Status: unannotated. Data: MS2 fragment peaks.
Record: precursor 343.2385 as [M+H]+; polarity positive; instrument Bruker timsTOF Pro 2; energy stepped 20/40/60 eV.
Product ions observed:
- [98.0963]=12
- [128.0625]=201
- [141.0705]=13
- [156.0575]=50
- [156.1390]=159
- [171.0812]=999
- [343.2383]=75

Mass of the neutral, [M+H]+ basis: 343.2385 - 1.0073 = 342.2312 Da
22 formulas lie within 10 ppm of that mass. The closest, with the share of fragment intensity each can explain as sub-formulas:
C12H32FN6O2P +1.1 ppm, 82%
C21H30N2O2 +1.4 ppm, 99%
C16H31ClN6 +3.9 ppm, 70%
Top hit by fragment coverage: C21H30N2O2 [+1.4 ppm, RDBE 8]
Major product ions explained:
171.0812 C12H11O+, loss of C9H20N2O
156.1390 C9H18NO+, loss of C12H13NO
156.0575 C11H8O+, loss of C10H23N2O
128.0625 C10H8+, loss of C11H23N2O2
Fragment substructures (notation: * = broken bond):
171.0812 *Cc1ccc2cc(OC)ccc2c1
156.1390 *CC1CCN(CC(C)O)CC1
156.0575 *c1ccc2cc(OC)ccc2c1
128.0625 *c1ccc2cc(*)ccc2c1
All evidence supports C21H30N2O2 with the connectivity COc1ccc2cc(CNCC3CCN(CC(C)O)CC3)ccc2c1.
